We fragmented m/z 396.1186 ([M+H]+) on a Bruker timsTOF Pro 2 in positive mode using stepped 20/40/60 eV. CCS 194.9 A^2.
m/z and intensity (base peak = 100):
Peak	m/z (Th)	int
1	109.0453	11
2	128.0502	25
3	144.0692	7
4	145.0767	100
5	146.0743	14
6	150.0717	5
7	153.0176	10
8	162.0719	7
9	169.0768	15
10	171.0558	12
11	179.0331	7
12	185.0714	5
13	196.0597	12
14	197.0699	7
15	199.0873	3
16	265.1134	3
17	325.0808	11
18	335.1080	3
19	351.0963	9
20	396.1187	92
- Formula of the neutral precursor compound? C21H18FN3O2S
- Inferred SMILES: O=C(Nc1ccc2ccccc2n1)C1CSC(Cc2ccccc2F)C(=O)N1
